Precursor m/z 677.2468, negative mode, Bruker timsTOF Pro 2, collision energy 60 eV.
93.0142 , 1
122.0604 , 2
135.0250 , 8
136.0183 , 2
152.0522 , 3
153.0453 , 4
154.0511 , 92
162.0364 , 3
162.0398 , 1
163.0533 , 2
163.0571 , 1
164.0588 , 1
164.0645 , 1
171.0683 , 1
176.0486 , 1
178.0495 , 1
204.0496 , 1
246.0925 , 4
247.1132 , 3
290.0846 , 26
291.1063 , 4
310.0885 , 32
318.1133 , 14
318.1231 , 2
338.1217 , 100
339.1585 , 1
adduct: [2M-H]-
neutral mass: 339.1282
formula: C17H19F2NO4
precursor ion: C34H37F4N2O8-
fragments: 154.0511 C7H8NO3-
groups: carboxylic acid, amide, benzene ring, aryl fluoride
smiles: CC1CC(C(=O)NC2(c3ccc(F)cc3F)CCC2)OC1C(=O)O
name: rac-(2R,3R,5R)-5-{[1-(2,4-difluorophenyl)cyclobutyl]carbamoyl}-3-methyloxolane-2-carboxylic acid
